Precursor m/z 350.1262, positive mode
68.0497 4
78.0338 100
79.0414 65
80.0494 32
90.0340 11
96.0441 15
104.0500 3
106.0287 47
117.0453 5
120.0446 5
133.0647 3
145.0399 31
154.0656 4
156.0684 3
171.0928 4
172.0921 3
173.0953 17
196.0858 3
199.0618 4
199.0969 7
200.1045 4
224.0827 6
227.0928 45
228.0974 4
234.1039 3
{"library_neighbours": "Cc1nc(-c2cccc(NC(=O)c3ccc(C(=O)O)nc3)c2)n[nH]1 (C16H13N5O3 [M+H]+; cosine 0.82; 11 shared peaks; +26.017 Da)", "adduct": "[M+H]+", "formula": "C18H15N5O3", "precursor_ion": "C18H16N5O3+", "fragments": "227.0928 C12H11N4O+, 120.0446 C7H6NO+, 106.0287 C6H4NO+, 96.0441 C5H6NO+, 90.0340 C6H4N+, 80.0494 C5H6N+, 79.0414 C5H5N+, 78.0338 C5H4N+", "smiles": "O=C(Nc1cccc(-c2nc(C3CC3)n[nH]2)c1)c1ccnc(C(=O)O)c1", "name": "4-{[3-(3-cyclopropyl-1H-1,2,4-triazol-5-yl)phenyl]carbamoyl}pyridine-2-carboxylic acid", "instrument": "Bruker timsTOF Pro 2", "collision_energy": "60 eV", "ccs": "178.5"}
